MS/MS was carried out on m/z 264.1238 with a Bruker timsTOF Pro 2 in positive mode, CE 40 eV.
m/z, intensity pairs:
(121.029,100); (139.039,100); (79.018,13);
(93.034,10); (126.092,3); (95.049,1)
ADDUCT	[M+H]+
NEUTRAL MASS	263.1158
FORMULA	C14H17NO4
RDBE	7
GROUPS	carboxylic acid; amide; furan
SMILES	Cc1oc(CN(C)C(=O)C2CC=CC2)cc1C(=O)O
